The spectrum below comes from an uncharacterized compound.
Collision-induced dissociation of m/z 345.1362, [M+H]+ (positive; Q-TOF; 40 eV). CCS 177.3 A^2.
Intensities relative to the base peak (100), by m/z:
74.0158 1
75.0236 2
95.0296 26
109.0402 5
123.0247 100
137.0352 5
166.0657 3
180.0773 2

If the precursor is [M+H]+, then M = 345.1362 - 1.0073 = 344.1289 Da.
Accurate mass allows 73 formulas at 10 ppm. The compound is C17H17FN4O3 (+1.3 ppm, 11 rings plus double bonds).
Breaking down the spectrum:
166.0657 C9H9FNO+, loss of C8H9N3O2
123.0247 C7H4FO+, loss of C10H14N4O2
109.0402 C5H5N2O+, loss of C12H13FN2O2
95.0296 C6H4F+, loss of C11H14N4O3
Taken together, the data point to N1(C(=O)c2ccc(OC)nn2)CCN(C(=O)c2cccc(F)c2)CC1 (C17H17FN4O3).
